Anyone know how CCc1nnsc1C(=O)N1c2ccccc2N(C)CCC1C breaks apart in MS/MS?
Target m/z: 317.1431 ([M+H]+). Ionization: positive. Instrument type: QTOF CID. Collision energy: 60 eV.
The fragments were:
92.0503; 34.7 (C6H6N+)
106.0662; 2.2 (C7H8N+)
118.0534; 5.5 (C7H6N2+)
119.0612; 4.5 (C7H7N2+)
131.0616; 3.7 (C8H7N2+)
132.0711; 4.2
133.0769; 100.0 (C8H9N2+)
145.0769; 3.2 (C9H9N2+)
147.0925; 4.1 (C9H11N2+)
149.0716; 2.4 (C8H9N2O+)
161.0716; 9.2 (C9H9N2O+)
175.0875; 4.9 (C10H11N2O+)
